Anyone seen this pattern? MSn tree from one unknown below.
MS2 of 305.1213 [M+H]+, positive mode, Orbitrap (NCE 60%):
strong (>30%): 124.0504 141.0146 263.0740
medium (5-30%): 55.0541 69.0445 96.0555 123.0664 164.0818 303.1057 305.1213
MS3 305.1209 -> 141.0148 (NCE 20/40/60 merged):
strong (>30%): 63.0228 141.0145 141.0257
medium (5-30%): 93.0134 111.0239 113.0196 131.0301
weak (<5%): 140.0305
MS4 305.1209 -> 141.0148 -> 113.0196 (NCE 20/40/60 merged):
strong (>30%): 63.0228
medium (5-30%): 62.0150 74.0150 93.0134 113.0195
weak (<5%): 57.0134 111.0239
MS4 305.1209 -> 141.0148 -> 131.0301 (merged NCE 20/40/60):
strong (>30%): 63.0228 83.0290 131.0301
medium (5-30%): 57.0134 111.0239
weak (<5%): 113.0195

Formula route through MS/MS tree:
C15H15F2N4O+ -(C8H12N4)-> C7H3F2O+ -(CO)-> C6H3F2+
What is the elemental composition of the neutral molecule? C15H14F2N4O. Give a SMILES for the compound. O=C(Nc1cnc(N2CCCC2)nc1)c1cc(F)cc(F)c1. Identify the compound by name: 3,5-DIFLUORO-N-[2-(PYRROLIDIN-1-YL)PYRIMIDIN-5-YL]BENZAMIDE.
